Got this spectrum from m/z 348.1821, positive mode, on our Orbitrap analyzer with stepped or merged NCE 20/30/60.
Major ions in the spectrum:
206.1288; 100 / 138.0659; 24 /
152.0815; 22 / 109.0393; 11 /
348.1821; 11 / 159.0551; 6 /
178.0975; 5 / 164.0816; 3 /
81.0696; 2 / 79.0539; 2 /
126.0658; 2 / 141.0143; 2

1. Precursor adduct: [M+H]+
2. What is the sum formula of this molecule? C17H22FN5O2
3. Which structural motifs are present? methoxy; aniline nitrogen; piperidine; pyrimidine; aryl fluoride
4. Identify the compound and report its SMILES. CCc1ncnc(OCC2CCN(c3nccc(OC)n3)CC2)c1F
